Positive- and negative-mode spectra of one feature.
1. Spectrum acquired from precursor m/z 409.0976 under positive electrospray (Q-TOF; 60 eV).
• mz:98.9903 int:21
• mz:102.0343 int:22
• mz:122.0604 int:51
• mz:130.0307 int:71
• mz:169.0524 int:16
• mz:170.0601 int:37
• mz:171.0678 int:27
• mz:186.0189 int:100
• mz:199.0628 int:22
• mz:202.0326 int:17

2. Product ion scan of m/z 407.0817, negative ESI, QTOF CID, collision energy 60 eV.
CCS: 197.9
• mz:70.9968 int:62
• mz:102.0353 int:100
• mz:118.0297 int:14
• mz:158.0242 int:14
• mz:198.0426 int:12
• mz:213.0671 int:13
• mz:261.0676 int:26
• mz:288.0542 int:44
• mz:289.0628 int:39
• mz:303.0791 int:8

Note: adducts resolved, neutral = 408.0903 from 409.0976 as [M+H]+; 408.0890 from 407.0817 as [M-H]-.
Q: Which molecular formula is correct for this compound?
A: C20H16N4O4S
Q: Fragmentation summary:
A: from the [M+H]+ precursor, 186.0189 C10H4NO3+, 122.0604 C7H8NO+, 102.0343 C7H4N+
Q: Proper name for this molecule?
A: N-{2-[(4-methoxyphenyl)carbamoyl]-1-benzofuran-3-yl}-4-methyl-1,2,3-thiadiazole-5-carboxamide
Q: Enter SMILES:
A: N(C(=O)c1snnc1C)c1c(C(=O)Nc2ccc(OC)cc2)oc2ccccc12
